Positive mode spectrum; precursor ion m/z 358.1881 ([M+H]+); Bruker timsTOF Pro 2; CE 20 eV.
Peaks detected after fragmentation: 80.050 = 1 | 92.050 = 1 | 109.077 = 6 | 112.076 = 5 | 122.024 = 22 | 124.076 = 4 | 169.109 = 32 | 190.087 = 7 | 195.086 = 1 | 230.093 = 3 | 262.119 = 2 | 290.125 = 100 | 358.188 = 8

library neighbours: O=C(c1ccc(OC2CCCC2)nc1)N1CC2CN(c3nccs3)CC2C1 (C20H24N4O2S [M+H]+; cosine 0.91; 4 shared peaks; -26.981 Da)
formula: C18H23N5O3
fragments: 290.125 C13H16N5O3+; 169.109 C7H13N4O+; 122.024 C6H4NO2+
smiles: COC1CN(C(=O)c2ccc(OC3CCCC3)nc2)CC1c1c[nH]nn1
name: 2-(cyclopentyloxy)-5-[(3S,4S)-3-methoxy-4-(1H-1,2,3-triazol-4-yl)pyrrolidine-1-carbonyl]pyridine
